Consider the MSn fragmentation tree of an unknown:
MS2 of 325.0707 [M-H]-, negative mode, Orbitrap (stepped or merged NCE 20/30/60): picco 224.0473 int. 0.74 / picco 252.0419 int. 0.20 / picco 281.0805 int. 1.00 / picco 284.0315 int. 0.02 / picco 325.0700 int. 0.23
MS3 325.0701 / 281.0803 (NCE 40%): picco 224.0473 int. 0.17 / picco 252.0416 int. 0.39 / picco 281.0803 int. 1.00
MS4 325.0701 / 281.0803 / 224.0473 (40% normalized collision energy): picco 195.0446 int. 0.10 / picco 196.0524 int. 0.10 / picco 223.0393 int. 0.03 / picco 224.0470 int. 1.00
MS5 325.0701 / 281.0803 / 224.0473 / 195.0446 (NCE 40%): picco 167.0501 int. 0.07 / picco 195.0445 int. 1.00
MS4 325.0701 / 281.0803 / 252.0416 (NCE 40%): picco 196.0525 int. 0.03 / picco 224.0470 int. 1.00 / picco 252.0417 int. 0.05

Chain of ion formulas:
C18H13O6-, minus CO2 gives C17H13O4-, minus C3H5O gives C14H8O3-, minus CHO gives C13H7O2-
C18H13O6-, minus CO2 gives C17H13O4-, minus C2H5 gives C15H8O4-
1. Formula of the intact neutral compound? C18H14O6
2. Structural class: Benzenoids > Anthracenes > Anthracenecarboxylic acids and derivatives
3. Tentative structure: CCCc1c(C(=O)O)cc2c(c1O)C(=O)c1c(O)cccc1C2=O
